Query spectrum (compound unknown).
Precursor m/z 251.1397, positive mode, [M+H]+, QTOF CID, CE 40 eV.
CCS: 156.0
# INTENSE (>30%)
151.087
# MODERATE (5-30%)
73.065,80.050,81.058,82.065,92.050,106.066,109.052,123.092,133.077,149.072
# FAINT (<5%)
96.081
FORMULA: C13H18N2O3
SMILES: CCC(OC)C(=O)N1CCOc2ncc(C)cc21
